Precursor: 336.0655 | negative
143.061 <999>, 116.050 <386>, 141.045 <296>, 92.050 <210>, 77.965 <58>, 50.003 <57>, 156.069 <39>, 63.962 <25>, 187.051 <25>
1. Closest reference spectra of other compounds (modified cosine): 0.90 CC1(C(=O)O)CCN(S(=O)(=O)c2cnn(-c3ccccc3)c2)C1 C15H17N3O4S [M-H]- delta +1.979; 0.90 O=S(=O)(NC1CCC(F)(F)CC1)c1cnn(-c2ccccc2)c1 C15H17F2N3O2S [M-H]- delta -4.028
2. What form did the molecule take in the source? [M-H]-
3. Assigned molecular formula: C14H15N3O5S
4. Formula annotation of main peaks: 143.061 C9H7N2-; 141.045 C9H5N2-; 77.965 NO2S-; 50.003 C3N-
5. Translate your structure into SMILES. O=C(O)C1(NS(=O)(=O)c2cnn(-c3ccccc3)c2)CCOC1
6. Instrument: Orbitrap ID-X
7. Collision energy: NCE 60%
